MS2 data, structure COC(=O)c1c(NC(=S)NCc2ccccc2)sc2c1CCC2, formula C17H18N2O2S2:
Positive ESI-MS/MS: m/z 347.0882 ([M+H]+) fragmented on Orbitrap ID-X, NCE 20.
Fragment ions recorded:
91.0541	8	C7H7+
166.0321	100	C8H8NOS+
198.0582	10	C9H12NO2S+
347.0860	94
